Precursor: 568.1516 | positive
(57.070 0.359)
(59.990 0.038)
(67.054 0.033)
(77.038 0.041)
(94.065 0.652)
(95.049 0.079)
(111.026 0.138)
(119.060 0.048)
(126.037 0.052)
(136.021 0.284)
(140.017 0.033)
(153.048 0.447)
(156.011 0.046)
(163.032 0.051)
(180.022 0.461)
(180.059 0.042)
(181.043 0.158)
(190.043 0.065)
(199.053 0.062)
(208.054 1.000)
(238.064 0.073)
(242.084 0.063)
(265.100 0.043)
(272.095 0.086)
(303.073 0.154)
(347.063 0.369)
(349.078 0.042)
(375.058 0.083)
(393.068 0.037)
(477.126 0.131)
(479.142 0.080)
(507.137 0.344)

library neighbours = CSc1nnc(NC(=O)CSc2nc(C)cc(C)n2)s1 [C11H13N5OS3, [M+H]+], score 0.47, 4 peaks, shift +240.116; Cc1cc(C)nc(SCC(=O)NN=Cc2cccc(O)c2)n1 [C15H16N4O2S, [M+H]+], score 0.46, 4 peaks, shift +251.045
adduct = [M+H]+
neutral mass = 567.1458
candidate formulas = C40H19F2NO (+1.5 ppm), C23H29N5O8S2 (-2.5 ppm), C19H32Cl2F5NO8 (+3.2 ppm), C20H30FN5O9S2 (-4.5 ppm); 332 CHNOPSFCl formulas within 5 ppm
formula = C23H29N5O8S2
precursor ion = C23H30N5O8S2+
fragments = 507.137 C22H27N4O6S2+; 347.063 C15H15N4O2S2+; 208.054 C9H10N3OS+; 180.022 C7H6N3OS+; 153.048 C7H9N2S+; 136.021 C7H6NS+; 94.065 C6H8N+; 57.070 C4H9+
diagnostic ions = 57.070 = butyl cation
class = Organoheterocyclic compounds > Lactams > Beta lactams
groups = ester; amide; lactam; carbamate; thioether; thiazole
smiles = CCC=C(C(=O)NC1C(=O)N2C(C(=O)OCOC(=O)C(C)(C)C)=C(COC(N)=O)CSC12)c1csc(N)n1
name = Cefcapene pivoxil
instrument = Orbitrap ID-X
collision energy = stepped or merged NCE 15/20/60
